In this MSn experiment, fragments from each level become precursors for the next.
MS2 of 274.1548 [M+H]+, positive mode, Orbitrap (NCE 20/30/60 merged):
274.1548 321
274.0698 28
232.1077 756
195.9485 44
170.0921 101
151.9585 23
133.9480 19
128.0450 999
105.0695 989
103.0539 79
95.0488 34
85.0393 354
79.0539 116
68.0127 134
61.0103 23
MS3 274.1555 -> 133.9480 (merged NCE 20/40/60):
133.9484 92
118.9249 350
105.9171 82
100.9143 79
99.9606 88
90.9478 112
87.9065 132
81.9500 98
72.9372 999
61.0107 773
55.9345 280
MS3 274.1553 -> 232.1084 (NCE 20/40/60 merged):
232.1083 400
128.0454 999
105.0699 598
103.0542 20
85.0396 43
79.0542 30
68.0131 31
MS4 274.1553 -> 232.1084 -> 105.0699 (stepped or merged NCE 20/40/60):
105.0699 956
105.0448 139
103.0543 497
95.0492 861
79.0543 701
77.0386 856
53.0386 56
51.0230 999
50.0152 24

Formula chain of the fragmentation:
C15H20N3O2+ -(C3H6)-> C12H14N3O2+ -(C4H5N3O2)-> C8H9+
FORMULA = C15H19N3O2
NAME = Mavacamten
SMILES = c1ccccc1C(C)Nc1cc(=O)n(C(C)C)c(=O)[nH]1
